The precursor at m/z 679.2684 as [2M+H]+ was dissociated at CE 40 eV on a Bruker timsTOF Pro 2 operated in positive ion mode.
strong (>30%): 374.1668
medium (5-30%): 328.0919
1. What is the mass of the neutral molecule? 339.1307
2. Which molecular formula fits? C15H16F3N5O
